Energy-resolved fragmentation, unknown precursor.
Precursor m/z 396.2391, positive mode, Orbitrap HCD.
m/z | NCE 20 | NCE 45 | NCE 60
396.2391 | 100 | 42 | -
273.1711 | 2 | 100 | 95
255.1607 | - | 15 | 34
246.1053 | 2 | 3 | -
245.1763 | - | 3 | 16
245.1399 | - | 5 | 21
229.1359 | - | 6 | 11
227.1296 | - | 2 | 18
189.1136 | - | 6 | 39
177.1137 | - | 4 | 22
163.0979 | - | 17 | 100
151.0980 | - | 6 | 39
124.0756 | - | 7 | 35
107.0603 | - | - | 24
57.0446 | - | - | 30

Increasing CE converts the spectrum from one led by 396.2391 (C22H30N5O2+) to one led by 163.0979 (C8H11N4+).
1. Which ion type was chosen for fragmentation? [M+H]+
2. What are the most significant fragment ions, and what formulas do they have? 273.1711 C15H21N4O+; 255.1607 C15H19N4+; 245.1763 C14H21N4+; 245.1399 C13H17N4O+; 189.1136 C10H13N4+; 177.1137 C9H13N4+; 163.0979 C8H11N4+; 151.0980 C7H11N4+
3. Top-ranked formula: C22H29N5O2
4. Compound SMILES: COc1cccc(NC(=O)CCC2CCN(c3cc(NC4CC4)ncn3)CC2)c1
